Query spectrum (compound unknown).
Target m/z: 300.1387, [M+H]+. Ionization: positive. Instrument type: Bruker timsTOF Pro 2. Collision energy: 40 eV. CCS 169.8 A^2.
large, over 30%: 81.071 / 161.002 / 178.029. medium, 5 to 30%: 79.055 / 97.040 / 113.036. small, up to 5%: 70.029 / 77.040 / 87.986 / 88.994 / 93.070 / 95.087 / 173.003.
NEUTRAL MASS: 299.1304
PRECURSOR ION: C13H22N3O3S+
FORMULA: C13H21N3O3S
RDBE: 5
GROUPS: aniline nitrogen; sulfonamide
SMILES: Cc1onc(N)c1S(=O)(=O)NC(C1CCC1)C1CCC1
